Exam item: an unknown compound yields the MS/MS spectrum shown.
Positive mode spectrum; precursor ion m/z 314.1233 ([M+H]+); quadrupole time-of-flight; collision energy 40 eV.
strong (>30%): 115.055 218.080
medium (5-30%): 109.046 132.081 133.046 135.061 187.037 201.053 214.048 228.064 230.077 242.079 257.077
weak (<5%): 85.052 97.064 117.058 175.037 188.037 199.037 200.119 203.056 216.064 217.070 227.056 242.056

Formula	C13H14F3N5O
Groups	secondary amine; benzene ring; trifluoromethyl
Smiles	O(c1cccc(C2(NCc3nnn(C)n3)CC2)c1)C(F)(F)F
